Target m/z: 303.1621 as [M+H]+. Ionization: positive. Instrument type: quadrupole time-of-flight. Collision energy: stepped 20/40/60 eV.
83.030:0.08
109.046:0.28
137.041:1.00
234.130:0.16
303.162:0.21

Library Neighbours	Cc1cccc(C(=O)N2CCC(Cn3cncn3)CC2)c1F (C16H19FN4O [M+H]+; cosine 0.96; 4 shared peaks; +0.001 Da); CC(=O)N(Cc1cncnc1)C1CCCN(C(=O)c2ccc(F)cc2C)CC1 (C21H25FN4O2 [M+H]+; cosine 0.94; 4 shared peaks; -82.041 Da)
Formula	C16H19FN4O
Fragments	234.130 C14H17FNO+, 137.041 C8H6FO+, 109.046 C7H6F+
Diagnostic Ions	109.046 = fluorobenzyl
Rdbe	9
Smiles	O=C(c1cc(C)ccc1F)N1CCC(Cn2cncn2)CC1
